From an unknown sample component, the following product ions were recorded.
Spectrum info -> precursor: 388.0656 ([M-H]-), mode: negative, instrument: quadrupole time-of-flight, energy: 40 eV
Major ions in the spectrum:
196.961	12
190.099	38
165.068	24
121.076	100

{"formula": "C18H20BrN3O2", "smiles": "O=C(c1[nH]nc2c1CCCC2)N1CCOC(c2cccc(Br)c2)C1"}
